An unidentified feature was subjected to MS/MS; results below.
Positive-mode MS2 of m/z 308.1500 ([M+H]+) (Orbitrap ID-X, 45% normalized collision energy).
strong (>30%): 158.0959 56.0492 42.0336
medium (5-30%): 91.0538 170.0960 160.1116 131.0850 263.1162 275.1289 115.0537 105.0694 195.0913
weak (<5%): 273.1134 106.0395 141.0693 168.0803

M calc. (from [M+H]+): 308.1500 - 1.0073 = 307.1427 Da
Mass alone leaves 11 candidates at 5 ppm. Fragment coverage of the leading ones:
C17H25NS2 -0.4 ppm, 90%
C17H17N5O -1.9 ppm, 99%
C16H21NO5 +2.4 ppm, 90%
C17H25NS2 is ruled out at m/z 275.1289, a fragment that C17H17N5O explains as C17H15N4+.
C17H17N5O (-1.9 ppm, RDBE 12) gives the best fit to the product ions.
Breaking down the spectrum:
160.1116 C11H14N+, loss of C6H4N4O
158.0959 C11H12N+, loss of C6H6N4O
91.0538 C7H7+, loss of C10H11N5O
56.0492 C3H6N+, loss of C14H12N4O
42.0336 C2H4N+, loss of C15H14N4O
Matched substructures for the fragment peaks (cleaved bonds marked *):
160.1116 *C1(c2ccccc2)CCNCC1
158.0959 *C1(c2ccccc2)CCNCC1
Identified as c1ccc(C2(c3nc(-c4ccncn4)no3)CCNCC2)cc1 (molecular formula C17H17N5O).
